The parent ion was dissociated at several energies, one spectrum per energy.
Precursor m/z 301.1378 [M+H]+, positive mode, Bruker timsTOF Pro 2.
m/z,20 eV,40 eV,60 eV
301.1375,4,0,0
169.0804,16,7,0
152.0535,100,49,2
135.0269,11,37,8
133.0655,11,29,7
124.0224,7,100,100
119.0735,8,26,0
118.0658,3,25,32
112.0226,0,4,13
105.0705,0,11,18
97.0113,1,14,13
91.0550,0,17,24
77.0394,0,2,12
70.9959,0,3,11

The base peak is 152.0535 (C8H10NS+) when the collision energy is low and 124.0224 (C6H6NS+) when it is high.
Question: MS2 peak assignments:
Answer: 169.0804 C8H13N2S+, 152.0535 C8H10NS+, 135.0269 C8H7S+, 133.0655 C9H9O+, 124.0224 C6H6NS+, 119.0735 C8H9N+, 118.0658 C8H8N+, 112.0226 C5H6NS+
Question: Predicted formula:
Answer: C17H20N2OS
Question: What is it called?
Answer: 1-{[(2-cyclobutyl-1,3-thiazol-5-yl)methyl]amino}-2,3-dihydro-1H-inden-2-ol
Question: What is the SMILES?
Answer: OC1Cc2ccccc2C1NCc1cnc(C2CCC2)s1
